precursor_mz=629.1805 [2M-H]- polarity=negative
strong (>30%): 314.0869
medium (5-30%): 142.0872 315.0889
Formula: C14H18FNO4S
Rdbe: 6
Groups: carboxylic acid, sulfonamide, benzene ring, aryl fluoride
Smiles: C(=O)(O)C1CCC(NS(=O)(=O)Cc2cccc(F)c2)CC1
Instrument: Bruker timsTOF Pro 2
Collision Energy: 20/40/60 eV combined
Ccs: 235.5
